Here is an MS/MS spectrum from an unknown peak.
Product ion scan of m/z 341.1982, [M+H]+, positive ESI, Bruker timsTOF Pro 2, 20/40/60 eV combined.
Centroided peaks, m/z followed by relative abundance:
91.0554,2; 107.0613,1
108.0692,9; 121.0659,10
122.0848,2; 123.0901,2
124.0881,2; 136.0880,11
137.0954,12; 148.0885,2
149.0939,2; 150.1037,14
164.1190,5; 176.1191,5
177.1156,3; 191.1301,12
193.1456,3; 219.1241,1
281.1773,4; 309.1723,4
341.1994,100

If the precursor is [M+H]+, then M = 341.1982 - 1.0073 = 340.1909 Da.
Candidates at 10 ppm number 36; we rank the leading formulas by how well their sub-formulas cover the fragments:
C16H25FN4O3 -0.4 ppm, 100%
C19H24N4O2 +2.9 ppm, 100%
C12H21FN10O +7.5 ppm, 98%
C17H29N2O3P -1.9 ppm, 97%
C18H29ClN2O2 -2.4 ppm, 95%
Tied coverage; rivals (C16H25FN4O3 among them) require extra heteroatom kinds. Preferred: C19H24N4O2, +2.9 ppm, RDBE 10.
Peak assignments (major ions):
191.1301 C10H15N4+, loss of C9H10O2
176.1191 C10H14N3+, loss of C9H11NO2
164.1190 C9H14N3+, loss of C10H11NO2
150.1037 C8H12N3+, loss of C11H13NO2
136.0880 C7H10N3+, loss of C12H15NO2
121.0659 C8H9O+, loss of C11H16N4O
108.0692 C6H8N2+, loss of C13H17N2O2
Suggested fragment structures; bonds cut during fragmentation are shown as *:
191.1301 *N1CCN(c2cc(C)nc(C)n2)CC1
176.1191 *CCN(CC*)c1cc(C)nc(C)n1
121.0659 *C(OC)c1ccccc1
108.0692 *c1cc(C)nc(C)n1
In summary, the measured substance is c1cccc(C(OC)C(=O)N2CCN(c3cc(C)nc(C)n3)CC2)c1, of composition C19H24N4O2.
